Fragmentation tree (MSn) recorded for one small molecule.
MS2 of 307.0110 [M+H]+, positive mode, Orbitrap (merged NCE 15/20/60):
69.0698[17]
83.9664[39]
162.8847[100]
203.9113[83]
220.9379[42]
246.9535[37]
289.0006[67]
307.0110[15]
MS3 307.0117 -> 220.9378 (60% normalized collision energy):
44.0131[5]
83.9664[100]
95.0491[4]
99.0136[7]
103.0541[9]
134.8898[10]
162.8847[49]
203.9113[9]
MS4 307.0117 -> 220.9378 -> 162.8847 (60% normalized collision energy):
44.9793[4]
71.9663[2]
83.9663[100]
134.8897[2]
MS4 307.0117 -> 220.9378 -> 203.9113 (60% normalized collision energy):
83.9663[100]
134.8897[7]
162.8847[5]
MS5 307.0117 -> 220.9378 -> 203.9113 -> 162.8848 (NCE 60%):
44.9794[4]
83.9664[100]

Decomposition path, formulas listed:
C10H16BrN2O2S+ -(C5H10O)-> C5H6BrN2OS+ -(C2H6N2)-> C3BrOS+
C10H16BrN2O2S+ -(C5H10O)-> C5H6BrN2OS+ -(H3N)-> C5H3BrNOS+ -(C2H3N)-> C3BrOS+
Q: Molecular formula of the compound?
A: C10H15BrN2O2S
Q: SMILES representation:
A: Cc1nsc(Br)c1C(=O)NC(C)CC(C)O
